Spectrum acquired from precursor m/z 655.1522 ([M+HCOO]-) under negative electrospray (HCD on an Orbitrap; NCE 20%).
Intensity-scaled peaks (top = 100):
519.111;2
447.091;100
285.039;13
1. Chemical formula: C27H30O16
2. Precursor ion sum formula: C28H31O18-
3. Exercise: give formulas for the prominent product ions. 447.091 C21H19O11-
4. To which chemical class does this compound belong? Flavonoid glycosides
5. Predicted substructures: phenol, alcohol, glycoside, benzene ring
6. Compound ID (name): Luteolin 3',4'-di-O-beta-D-glucopyranoside
7. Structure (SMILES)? O=c1cc(-c2ccc(OC3OC(CO)C(O)C(O)C3O)c(OC3OC(CO)C(O)C(O)C3O)c2)oc2cc(O)cc(O)c12
